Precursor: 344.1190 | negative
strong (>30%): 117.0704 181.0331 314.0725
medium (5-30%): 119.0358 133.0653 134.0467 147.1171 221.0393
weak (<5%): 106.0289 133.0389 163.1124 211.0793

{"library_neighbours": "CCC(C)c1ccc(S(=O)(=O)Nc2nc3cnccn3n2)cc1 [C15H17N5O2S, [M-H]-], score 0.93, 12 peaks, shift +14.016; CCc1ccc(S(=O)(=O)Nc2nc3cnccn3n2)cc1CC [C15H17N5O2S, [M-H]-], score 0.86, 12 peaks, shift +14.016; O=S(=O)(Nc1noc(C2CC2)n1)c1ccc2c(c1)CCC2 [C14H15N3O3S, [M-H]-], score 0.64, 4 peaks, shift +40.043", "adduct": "[M-H]-", "formula": "C16H19N5O2S", "fragments": "314.0725 C14H12N5O2S-; 211.0793 C11H15O2S-; 181.0331 C9H9O2S-; 147.1171 C11H15-; 134.0467 C5H4N5-; 119.0358 C5H3N4-; 117.0704 C9H9-", "rdbe": "10", "name": "4-(2-methylbutan-2-yl)-N-{[1,2,4]triazolo[1,5-a]pyrazin-2-yl}benzene-1-sulfonamide", "smiles": "CCC(C)(C)c1ccc(S(=O)(=O)Nc2nc3cnccn3n2)cc1", "instrument": "Bruker timsTOF Pro 2", "collision_energy": "60 eV", "ccs": "186.6"}
